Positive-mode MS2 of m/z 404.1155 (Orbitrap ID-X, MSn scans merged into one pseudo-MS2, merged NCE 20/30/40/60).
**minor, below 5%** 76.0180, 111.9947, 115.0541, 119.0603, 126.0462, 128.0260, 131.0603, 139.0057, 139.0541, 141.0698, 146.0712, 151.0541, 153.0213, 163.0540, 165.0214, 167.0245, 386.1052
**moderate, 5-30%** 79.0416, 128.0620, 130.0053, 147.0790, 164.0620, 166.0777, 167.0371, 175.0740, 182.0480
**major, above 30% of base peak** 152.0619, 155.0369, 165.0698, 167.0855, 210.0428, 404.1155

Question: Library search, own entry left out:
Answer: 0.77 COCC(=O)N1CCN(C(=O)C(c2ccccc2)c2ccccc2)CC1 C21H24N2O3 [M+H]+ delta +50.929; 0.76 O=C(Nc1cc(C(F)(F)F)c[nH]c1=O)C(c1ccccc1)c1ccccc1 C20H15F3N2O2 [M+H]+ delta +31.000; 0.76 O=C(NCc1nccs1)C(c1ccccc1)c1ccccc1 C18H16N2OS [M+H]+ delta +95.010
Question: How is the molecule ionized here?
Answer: [M+H]+
Question: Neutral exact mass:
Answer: 403.1088
Question: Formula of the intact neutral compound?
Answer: C23H18ClN3O2
Question: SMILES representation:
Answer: Cc1nc2ccc(Cl)cn2c(=O)c1NC(=O)C(c1ccccc1)c1ccccc1
